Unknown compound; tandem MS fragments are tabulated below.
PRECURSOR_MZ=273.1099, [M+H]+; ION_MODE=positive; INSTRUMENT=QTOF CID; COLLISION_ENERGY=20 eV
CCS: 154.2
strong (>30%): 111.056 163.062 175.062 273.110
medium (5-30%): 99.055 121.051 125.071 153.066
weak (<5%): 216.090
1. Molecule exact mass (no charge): 272.1022
2. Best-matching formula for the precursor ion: C12H13N6O2+
3. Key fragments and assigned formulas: 175.062 C8H7N4O+; 163.062 C7H7N4O+; 111.056 C5H7N2O+
4. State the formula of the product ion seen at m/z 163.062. C7H7N4O+
5. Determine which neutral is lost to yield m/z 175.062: C4H6N2O
6. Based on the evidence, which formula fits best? C12H12N6O2
7. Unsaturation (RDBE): 10
8. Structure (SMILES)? n1ccncc1-c1noc(CCCc2nc(C)no2)n1
